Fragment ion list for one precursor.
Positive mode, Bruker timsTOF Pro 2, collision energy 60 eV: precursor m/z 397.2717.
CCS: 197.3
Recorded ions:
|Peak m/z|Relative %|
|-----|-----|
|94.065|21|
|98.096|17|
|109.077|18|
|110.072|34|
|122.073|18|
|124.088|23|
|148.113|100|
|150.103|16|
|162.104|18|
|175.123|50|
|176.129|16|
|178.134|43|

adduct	[M+H]+
formula	C22H32N6O
smiles	Cc1cc(N2CCCC(NC(=O)c3ccnc(N4CCCC(C)C4)c3)C2)n(C)n1
